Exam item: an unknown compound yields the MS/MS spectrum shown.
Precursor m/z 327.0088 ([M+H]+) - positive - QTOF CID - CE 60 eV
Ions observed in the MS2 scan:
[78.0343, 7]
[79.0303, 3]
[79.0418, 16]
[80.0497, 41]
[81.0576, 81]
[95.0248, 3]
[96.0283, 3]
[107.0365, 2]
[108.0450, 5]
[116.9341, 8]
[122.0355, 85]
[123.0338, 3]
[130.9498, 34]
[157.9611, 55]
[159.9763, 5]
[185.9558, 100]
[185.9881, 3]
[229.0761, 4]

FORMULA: C11H11BrN4O3
SMILES: Cn1cc(Br)cc1C(=O)Nc1ccn(CC(=O)O)n1
